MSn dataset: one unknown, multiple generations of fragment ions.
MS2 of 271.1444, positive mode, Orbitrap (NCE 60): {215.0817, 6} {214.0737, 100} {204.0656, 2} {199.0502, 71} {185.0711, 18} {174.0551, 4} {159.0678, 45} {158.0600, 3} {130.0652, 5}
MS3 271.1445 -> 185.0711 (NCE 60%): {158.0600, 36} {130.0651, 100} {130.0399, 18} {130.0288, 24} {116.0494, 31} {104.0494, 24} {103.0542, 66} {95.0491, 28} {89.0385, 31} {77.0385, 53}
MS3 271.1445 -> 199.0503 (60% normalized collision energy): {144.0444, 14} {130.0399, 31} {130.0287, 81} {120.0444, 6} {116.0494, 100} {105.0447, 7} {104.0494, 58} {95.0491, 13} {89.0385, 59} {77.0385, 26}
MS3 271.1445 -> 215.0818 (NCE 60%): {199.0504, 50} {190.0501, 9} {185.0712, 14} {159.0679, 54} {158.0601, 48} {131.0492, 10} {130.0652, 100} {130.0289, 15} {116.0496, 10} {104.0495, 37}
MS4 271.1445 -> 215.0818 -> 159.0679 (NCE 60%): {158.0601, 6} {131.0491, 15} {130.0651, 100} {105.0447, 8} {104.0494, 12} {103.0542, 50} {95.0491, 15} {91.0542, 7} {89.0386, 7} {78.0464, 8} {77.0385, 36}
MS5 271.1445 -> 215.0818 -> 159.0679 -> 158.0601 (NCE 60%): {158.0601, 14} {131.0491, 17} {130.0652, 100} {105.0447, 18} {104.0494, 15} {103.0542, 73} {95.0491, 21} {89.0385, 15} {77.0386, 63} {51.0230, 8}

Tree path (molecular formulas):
C16H19N2O2+ -(C5H10O)-> C11H9N2O+
C16H19N2O2+ -(C5H12)-> C11H7N2O2+
C16H19N2O2+ -(C4H8)-> C12H11N2O2+ -(C2H2NO)-> C10H9NO+ -(H)-> C10H8NO+
Precursor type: [M+H]+. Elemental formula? C16H18N2O2. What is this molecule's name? Quinolactacin A. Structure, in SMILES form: CCC(C)C1NC(=O)c2c1n(C)c1ccccc1c2=O. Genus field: Penicillium.
